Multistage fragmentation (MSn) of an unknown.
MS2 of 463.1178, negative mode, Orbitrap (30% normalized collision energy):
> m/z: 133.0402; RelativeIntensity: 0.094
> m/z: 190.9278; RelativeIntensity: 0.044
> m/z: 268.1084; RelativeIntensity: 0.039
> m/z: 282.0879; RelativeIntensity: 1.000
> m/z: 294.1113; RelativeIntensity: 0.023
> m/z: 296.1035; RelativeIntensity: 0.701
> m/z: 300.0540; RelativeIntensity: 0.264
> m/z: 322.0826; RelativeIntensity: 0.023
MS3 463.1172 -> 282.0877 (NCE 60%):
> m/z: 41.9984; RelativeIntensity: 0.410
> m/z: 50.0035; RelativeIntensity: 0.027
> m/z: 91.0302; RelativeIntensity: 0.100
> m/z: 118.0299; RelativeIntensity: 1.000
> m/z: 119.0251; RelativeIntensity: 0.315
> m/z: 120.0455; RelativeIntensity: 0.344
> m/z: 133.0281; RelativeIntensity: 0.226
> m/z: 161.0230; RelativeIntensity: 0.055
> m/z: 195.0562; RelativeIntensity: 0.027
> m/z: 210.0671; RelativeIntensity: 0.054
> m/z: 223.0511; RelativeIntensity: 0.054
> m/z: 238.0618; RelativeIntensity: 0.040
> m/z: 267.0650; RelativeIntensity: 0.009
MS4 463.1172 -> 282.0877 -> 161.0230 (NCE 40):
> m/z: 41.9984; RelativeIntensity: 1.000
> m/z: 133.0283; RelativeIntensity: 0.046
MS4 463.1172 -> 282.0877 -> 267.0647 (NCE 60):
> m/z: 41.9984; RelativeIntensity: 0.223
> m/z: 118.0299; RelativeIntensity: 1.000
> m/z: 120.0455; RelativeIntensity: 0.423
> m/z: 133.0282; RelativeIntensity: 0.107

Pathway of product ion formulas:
C24H20ClN4O4- -(C9H8ClNO)-> C15H12N3O3- -(C8H9O)-> C7H3N3O2-
C24H20ClN4O4- -(C9H8ClNO)-> C15H12N3O3- -(CH3)-> C14H9N3O3-
ADDUCT	[M-H]-
FORMULA	C24H21ClN4O4
SMILES	COc1ccc(Cn2c(=O)c3ncccc3n(CC(=O)NCc3ccccc3Cl)c2=O)cc1
